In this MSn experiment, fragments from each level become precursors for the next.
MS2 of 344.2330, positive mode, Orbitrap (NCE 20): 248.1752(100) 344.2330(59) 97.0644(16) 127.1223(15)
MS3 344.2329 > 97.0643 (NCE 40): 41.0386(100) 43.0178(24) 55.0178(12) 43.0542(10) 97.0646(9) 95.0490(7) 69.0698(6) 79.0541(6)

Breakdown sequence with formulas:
C20H30N3O2+ -(C14H21N3O)-> C6H9O+
ADDUCT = [M+H]+
FORMULA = C20H29N3O2
SMILES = CC1(C)CC1C(=O)N1CCC(c2nccc(C3CCOCC3)n2)CC1
